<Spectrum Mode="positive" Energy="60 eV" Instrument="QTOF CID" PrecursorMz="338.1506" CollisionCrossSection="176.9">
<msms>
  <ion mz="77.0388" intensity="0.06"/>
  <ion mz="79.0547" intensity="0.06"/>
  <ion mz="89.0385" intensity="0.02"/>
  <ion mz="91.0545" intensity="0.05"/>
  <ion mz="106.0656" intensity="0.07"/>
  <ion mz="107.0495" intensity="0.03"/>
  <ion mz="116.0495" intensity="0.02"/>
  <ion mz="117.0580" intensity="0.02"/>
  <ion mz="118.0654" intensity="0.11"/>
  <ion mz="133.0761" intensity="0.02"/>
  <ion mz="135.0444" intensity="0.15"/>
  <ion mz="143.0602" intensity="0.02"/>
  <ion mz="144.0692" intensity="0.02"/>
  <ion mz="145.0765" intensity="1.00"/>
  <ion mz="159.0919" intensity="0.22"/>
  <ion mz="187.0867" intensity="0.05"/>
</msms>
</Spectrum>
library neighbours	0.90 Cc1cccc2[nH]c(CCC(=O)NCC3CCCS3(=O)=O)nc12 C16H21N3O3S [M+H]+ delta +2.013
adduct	[M+H]+
formula	C19H19N3O3
smiles	c1cc(C)c2nc(CCC(=O)NCc3cccc(C(=O)O)c3)[nH]c2c1
